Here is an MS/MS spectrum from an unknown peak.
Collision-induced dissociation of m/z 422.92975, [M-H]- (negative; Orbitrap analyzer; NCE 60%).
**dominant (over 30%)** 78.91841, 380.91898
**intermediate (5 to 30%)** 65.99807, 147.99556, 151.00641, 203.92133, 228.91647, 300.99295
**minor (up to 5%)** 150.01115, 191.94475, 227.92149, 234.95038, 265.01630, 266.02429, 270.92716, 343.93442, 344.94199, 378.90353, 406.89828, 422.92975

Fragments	380.91898 C15H8BrCl2N2O-; 300.99295 C15H7Cl2N2O-; 78.91841 Br-
Formula	C17H11BrCl2N2O2
Smiles	CC(=O)c1c(Nc2ccc(Cl)cc2)[nH]c2c(Br)ccc(Cl)c2c1=O
